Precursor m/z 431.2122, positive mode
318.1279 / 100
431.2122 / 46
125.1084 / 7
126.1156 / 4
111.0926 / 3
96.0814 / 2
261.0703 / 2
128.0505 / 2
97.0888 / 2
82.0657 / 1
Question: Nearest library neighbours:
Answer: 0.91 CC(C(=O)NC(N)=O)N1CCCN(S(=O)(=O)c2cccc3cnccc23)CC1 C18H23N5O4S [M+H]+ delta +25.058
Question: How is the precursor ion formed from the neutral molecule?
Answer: [M+H]+
Question: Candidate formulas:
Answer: C20H35N2O4PS (-1.4 ppm), C18H29F2N6O2P (-2.0 ppm), C22H30N4O3S (+2.5 ppm), C19H26N8O4 (-6.5 ppm); 130 CHNOPSFCl formulas within 10 ppm
Question: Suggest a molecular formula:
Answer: C22H30N4O3S
Question: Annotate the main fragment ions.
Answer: 318.1279 C16H20N3O2S+; 126.1156 C7H14N2+; 125.1084 C7H13N2+
Question: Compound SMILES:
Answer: CC(C(=O)N1CCCCC1)N1CCCN(S(=O)(=O)c2cccc3cnccc23)CC1
Question: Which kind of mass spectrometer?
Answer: Bruker timsTOF Pro 2
Question: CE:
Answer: 20/40/60 eV combined
Question: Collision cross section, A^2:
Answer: 203.7
